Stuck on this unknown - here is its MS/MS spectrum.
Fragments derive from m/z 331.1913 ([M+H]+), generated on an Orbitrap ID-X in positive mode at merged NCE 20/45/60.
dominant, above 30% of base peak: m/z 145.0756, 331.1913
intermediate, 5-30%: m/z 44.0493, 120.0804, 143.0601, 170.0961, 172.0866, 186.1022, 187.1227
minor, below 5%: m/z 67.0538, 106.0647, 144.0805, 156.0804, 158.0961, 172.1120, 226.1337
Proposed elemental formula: C21H22N4. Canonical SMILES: C1C2CN(c3nc4ccccc4nc3C)CC2CN1c1ccccc1.
